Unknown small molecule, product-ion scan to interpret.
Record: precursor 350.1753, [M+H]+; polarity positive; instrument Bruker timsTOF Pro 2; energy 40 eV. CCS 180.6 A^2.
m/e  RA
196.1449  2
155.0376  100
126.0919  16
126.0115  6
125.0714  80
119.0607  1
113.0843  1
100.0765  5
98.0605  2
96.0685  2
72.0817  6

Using [M+H]+, the arithmetic 350.1753 - 1.0073 gives 349.1680 Da for M.
formula_candidates=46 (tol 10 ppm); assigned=C17H24ClN5O; error=+3.1 ppm; rdbe=8
Breaking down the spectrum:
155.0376 C7H8ClN2+, loss of C10H17N3O
126.0919 C7H12NO+, loss of C10H13ClN4
126.0115 C6H5ClN+, loss of C11H20N4O
125.0714 C6H9N2O+, loss of C11H16ClN3
100.0765 C5H10NO+, loss of C12H15ClN4; methylene-morpholinium
72.0817 C4H10N+, loss of C13H15ClN4O
Possible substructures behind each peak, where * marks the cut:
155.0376 *CNc1nccc(C)c1Cl
126.0919 *CC1OCCN(CC)C1*
126.0115 *c1nccc(C)c1Cl
72.0817 *CCN(*)CC
What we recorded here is 3-chloro-N-{[(2S,3S)-4-ethyl-3-(1-methyl-1H-pyrazol-5-yl)morpholin-2-yl]methyl}-4-methylpyridin-2-amine, with formula C17H24ClN5O and SMILES CCN1CCOC(CNc2nccc(C)c2Cl)C1c1ccnn1C.
